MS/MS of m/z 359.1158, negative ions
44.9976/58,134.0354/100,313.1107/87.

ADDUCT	[M+HCOO]-
FORMULA	C16H15FN4O2
PRECURSOR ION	C17H16FN4O4-
FRAGMENTS	313.1107 C16H14FN4O2-; 134.0354 C6H4N3O-
SMILES	O=C(CCn1ccn2nccc2c1=O)NCc1ccc(F)cc1
INSTRUMENT	Orbitrap ID-X
COLLISION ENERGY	NCE 20%
